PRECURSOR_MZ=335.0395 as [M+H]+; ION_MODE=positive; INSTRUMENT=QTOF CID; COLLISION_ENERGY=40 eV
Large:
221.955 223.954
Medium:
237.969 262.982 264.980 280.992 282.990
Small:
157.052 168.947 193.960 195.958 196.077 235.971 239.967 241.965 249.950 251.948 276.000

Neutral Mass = 334.0317
Precursor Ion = C15H16BrN2O2+
Fragments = 280.992 C11H10BrN2O2+, 262.982 C11H8BrN2O+, 221.955 C9H5BrNO+
Formula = C15H15BrN2O2
Rdbe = 9
Groups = amide; benzene ring; pyridine; aryl bromide
Smiles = CN(CC1CC1)C(=O)c1cc(=O)c2cc(Br)ccc2[nH]1
